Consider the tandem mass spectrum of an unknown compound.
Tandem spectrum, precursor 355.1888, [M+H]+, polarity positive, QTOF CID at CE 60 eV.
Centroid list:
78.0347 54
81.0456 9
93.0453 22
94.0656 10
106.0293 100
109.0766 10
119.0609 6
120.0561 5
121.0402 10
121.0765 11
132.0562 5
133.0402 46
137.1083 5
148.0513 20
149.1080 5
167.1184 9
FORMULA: C18H22N6O2
SMILES: CCn1cc(C2OCCC2CNc2ncccc2-c2nc(C)no2)cn1
